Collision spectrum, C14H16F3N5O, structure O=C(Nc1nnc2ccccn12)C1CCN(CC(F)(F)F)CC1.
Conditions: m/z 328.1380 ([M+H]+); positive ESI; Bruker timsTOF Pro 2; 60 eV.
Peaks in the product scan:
mass|RA|Ion
93.045|737|
107.073|367|
110.022|978|C3H3F3N+
112.037|390|C3H5F3N+
135.067|1000|
138.053|616|C5H7F3N+
166.084|813|C7H11F3N+
176.069|625|C8H9F3N+
